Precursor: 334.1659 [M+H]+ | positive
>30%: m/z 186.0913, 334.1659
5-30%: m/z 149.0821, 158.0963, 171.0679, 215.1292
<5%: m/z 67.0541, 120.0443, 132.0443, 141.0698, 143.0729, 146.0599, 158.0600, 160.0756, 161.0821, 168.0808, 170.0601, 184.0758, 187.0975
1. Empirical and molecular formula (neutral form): C19H19N5O
2. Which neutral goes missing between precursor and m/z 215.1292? C7H5NO
3. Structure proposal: c1ccc2nc(C3CCCN(c4nc5cccnc5n4C)C3)oc2c1
4. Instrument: Orbitrap ID-X
5. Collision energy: merged NCE 20/45/60
